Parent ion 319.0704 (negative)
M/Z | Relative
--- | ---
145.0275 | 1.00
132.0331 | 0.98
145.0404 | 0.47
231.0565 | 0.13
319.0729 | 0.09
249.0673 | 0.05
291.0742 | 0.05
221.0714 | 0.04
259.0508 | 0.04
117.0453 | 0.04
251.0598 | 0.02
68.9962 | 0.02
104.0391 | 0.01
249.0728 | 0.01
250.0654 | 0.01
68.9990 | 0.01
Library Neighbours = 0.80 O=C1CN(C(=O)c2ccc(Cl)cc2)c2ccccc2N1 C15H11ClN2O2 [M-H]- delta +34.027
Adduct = [M-H]-
Neutral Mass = 320.0773
Formula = C16H11F3N2O2
Fragments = 291.0742 C15H10F3N2O-, 259.0508 C16H7N2O2-, 249.0673 C15H9N2O2-, 231.0565 C15H7N2O-, 221.0714 C14H9N2O-, 145.0404 C8H5N2O-, 145.0275 C7H4F3-, 132.0331 C7H4N2O-
Rdbe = 11
Groups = amide, lactam, benzene ring, trifluoromethyl
Smiles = c1(C(F)(F)F)ccccc1C(=O)N1CC(=O)Nc2ccccc21
Instrument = Bruker timsTOF Pro 2
Collision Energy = 40 eV
Ccs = 165.8
